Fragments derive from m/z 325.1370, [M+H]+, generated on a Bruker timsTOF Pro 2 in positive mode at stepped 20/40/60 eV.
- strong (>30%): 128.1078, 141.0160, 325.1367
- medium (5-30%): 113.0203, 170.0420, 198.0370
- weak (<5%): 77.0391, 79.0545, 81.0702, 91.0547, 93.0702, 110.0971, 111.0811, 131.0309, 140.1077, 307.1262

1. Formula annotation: C16H18F2N2O3
2. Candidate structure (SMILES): O=C(NCC(=O)N1CC2(CCOCC2)C1)c1cc(F)cc(F)c1
